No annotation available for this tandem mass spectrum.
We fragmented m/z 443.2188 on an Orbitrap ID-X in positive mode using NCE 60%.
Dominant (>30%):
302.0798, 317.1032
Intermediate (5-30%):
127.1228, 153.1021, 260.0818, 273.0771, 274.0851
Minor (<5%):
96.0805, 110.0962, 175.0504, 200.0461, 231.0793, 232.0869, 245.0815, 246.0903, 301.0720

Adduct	[M+H]+
Neutral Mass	442.2117
Precursor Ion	C25H27N6O2+
Fragments	317.1032 C18H13N4O2+, 302.0798 C17H10N4O2+, 260.0818 C16H10N3O+, 153.1021 C8H13N2O+, 127.1228 C7H15N2+
Formula	C25H26N6O2
Rdbe	16
Groups	methoxy, tertiary amine, aniline nitrogen, urea, benzene ring, pyrrolidine, pyrimidine
Name	Theliatinib
Smiles	C#Cc1cccc(Nc2ncnc3cc(OC)c(NC(=O)N4CC5CCN(C)C5C4)cc23)c1
